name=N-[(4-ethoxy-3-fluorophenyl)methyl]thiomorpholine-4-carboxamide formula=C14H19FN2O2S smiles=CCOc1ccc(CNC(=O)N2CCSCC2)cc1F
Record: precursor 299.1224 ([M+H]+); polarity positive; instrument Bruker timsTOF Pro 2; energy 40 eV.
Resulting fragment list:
**+++ 30-100%** 125.040 [C7H6FO+] / 104.053 [C4H10NS+]
**++ 5-30%** 153.071 [C9H10FO+] / 130.032 [C5H8NOS+] / 76.022 [C2H6NS+]
**+ 0-5%** 105.034 [C7H5O+] / 87.027 [C4H7S+] / 77.039 [C6H5+] / 70.029 [C3H4NO+]
CCS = 172.4
